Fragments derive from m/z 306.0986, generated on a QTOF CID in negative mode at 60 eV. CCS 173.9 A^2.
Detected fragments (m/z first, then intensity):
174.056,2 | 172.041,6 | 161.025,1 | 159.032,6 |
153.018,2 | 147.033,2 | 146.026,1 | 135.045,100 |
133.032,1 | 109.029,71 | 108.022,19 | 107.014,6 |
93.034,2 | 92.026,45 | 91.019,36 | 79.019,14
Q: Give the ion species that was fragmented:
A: [M-H]-
Q: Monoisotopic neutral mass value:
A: 307.1056
Q: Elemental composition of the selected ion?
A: C15H16NO6-
Q: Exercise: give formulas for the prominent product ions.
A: 135.045 C8H7O2-, 109.029 C6H5O2-, 92.026 C6H4O-
Q: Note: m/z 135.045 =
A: C8H7O2-
Q: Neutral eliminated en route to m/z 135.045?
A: C7H9NO4
Q: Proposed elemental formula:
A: C15H17NO6
Q: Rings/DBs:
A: 8
Q: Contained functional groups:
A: carboxylic acid; amide; benzene ring; morpholine
Q: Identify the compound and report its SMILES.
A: O=C(O)CC1CN(C(=O)c2cccc3c2OCCO3)CCO1
